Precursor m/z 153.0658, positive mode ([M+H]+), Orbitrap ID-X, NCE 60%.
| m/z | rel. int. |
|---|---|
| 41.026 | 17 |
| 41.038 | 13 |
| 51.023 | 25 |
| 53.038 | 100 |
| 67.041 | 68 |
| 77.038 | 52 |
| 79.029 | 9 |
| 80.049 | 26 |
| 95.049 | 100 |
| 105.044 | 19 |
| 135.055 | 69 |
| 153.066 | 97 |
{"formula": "C7H8N2O2", "smiles": "O=C(O)c1n[nH]c2c1CCC2"}
